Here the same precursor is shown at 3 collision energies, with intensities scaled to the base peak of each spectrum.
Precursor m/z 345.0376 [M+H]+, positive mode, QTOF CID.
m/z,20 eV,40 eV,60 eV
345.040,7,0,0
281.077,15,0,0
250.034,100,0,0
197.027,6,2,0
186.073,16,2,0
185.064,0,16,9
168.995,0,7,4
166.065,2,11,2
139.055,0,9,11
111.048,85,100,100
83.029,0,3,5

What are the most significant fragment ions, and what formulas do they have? 250.034 C12H9FNO2S+
Candidate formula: C13H13FN2O4S2
Which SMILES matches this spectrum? CNS(=O)(=O)c1cccc(S(=O)(=O)Nc2ccccc2F)c1
